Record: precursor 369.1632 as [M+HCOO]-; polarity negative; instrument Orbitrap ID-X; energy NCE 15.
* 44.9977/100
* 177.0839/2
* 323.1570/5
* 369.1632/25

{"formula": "C17H22F2N2O2", "precursor_ion": "C18H23F2N2O4-", "fragments": "323.1570 C17H21F2N2O2-", "neutral_losses": "CH2O2 (formic acid from the adduct) to 323.1570", "groups": "urea, benzene ring", "smiles": "O=C(NCC1CCOc2ccccc21)NC1CCC(F)(F)CC1"}
